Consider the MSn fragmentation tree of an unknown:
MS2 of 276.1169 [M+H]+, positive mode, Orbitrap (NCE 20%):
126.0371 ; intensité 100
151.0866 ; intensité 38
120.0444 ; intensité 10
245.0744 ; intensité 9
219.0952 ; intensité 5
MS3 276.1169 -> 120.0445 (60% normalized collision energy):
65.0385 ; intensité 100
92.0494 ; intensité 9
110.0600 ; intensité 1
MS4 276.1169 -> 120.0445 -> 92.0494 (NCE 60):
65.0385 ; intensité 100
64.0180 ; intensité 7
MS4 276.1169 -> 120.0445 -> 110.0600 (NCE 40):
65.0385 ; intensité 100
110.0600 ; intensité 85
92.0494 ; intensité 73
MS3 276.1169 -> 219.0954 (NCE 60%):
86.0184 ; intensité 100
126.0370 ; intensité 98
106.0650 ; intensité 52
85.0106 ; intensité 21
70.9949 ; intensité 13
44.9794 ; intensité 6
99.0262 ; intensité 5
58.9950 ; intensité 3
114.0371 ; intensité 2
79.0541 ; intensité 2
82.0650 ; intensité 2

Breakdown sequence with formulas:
C14H18N3OS+ -(C7H12N2S)-> C7H6NO+ -(CO)-> C6H6N+
C14H18N3OS+ -(C2H3NO)-> C12H15N2S+
{"formula": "C14H17N3OS", "smiles": "C(Nc1ccc(C(=O)NC)cc1)c1nc(C)c(C)s1"}
